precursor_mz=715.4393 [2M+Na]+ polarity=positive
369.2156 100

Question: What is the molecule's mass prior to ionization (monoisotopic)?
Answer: 346.2256
Question: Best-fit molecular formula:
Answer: C20H30N2O3
Question: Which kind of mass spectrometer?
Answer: Bruker timsTOF Pro 2
Question: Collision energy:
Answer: 60 eV
Question: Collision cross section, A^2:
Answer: 261.2
